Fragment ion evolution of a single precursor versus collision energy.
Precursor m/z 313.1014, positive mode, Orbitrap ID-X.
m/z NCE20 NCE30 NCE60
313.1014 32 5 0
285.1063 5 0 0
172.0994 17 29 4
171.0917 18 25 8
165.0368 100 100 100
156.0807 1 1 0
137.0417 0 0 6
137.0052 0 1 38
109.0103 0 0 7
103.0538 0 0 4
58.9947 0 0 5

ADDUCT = [M+H]+
FORMULA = C17H16N2O2S
SMILES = c1ccc2c(c1)NC(=O)CN2C(=O)c1ccc(SCC)cc1
